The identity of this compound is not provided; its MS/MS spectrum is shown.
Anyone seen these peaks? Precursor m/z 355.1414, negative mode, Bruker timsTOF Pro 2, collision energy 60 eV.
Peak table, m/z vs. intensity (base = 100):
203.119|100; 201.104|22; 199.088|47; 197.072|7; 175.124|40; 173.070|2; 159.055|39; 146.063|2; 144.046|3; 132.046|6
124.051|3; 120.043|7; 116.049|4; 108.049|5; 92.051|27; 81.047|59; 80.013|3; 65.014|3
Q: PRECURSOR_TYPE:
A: [M-H]-
Q: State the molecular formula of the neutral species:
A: C18H20N4O4
Q: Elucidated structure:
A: Cn1cc(C(=O)Nc2cccc(C(=O)N3CCCCC3C(=O)O)c2)cn1
